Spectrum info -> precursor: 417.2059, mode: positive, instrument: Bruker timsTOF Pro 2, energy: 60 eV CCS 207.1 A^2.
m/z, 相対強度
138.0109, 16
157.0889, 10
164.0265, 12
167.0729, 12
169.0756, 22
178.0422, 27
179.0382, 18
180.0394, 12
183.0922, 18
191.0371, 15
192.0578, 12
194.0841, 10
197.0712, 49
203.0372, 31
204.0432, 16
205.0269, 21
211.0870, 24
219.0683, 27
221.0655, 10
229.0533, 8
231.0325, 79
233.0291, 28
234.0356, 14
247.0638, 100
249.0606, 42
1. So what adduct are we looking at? [M+H]+
2. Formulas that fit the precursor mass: C19H30ClFN4O3 (-1.0 ppm), C22H29ClN4O2 (+1.7 ppm), C20H30F6S (+3.3 ppm); 115 CHNOPSFCl formulas within 10 ppm
3. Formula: C22H29ClN4O2
4. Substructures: amide; benzene ring; piperidine; pyrazole; aryl chloride
5. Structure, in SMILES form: CC(C)c1c(C(=O)NC2CCN(C(=O)C(C)C)CC2)cnn1-c1cccc(Cl)c1
